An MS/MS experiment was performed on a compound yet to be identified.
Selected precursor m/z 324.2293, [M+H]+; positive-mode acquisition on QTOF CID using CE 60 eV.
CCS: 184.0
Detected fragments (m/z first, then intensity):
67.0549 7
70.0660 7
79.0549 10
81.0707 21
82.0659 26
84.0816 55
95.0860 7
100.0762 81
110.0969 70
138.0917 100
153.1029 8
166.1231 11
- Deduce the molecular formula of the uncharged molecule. C17H29N3O3
- Identify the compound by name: 2-oxo-N-[(1r,4r)-4-hydroxycyclohexyl]-[1,4'-bipiperidine]-1'-carboxamide
- Structure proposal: O=C(NC1CCC(O)CC1)N1CCC(N2CCCCC2=O)CC1
